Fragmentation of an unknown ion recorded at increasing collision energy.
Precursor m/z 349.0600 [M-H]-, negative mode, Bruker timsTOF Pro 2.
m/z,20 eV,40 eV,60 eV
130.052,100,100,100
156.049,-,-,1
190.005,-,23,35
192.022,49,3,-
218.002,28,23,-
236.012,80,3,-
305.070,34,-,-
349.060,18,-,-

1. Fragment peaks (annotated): 305.070 C15H14ClN2O3-, 218.002 C11H5ClNO2-, 192.022 C10H7ClNO-, 190.005 C10H5ClNO-, 130.052 C5H8NO3-
2. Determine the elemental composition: C16H15ClN2O5
3. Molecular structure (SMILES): c1cc(-c2nc(CC(=O)N3CCOCC3C(=O)O)co2)ccc1Cl
